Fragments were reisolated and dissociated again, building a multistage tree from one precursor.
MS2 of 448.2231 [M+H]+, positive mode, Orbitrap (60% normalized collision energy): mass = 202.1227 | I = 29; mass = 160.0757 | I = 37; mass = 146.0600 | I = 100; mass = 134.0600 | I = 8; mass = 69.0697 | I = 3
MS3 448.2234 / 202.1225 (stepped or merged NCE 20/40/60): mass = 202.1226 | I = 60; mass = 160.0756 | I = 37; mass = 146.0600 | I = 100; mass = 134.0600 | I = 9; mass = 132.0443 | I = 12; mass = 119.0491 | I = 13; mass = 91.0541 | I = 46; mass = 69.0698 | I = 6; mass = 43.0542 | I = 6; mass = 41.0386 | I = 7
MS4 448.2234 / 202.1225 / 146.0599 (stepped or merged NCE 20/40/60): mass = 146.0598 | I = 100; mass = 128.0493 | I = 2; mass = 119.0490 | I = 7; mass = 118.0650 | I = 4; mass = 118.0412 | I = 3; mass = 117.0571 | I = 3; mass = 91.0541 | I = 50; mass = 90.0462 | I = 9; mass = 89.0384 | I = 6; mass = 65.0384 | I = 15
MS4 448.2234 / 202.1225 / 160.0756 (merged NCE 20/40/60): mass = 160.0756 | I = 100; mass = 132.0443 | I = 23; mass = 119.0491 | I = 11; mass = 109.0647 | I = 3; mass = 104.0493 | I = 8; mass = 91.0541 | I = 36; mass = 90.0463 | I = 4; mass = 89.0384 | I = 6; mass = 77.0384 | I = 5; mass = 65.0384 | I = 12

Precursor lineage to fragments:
C26H30N3O4+, minus C13H14N2O3 gives C13H16NO+, minus C4H8 gives C9H8NO+
C26H30N3O4+, minus C13H14N2O3 gives C13H16NO+, minus C3H6 gives C10H10NO+
FORMULA	C26H29N3O4
CLASS	Organic acids and derivatives > Carboxylic acids and derivatives
SMILES	COC(=O)C(Cc1c[nH]c2ccccc12)NC(=O)C(CC(C)C)N1Cc2ccccc2C1=O
NAME	EiM08-03966
